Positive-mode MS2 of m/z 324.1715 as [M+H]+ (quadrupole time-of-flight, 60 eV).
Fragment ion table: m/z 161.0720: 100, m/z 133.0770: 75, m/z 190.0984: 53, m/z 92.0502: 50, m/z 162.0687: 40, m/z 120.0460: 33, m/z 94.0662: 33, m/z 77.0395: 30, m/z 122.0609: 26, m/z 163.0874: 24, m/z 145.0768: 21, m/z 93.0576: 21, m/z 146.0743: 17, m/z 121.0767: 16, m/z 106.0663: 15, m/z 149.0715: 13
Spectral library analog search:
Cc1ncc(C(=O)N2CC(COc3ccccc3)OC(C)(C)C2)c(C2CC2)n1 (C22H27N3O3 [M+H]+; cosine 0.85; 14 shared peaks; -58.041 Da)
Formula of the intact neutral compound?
C19H21N3O2
Write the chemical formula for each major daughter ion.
190.0984 C10H12N3O+; 163.0874 C9H11N2O+; 162.0687 C8H8N3O+; 161.0720 C9H9N2O+; 146.0743 C10H10O+; 145.0768 C9H9N2+; 133.0770 C8H9N2+; 77.0395 C6H5+
Structure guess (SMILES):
Cc1ncc(C(=O)N2CCC(Oc3ccccc3)C2)c(C2CC2)n1
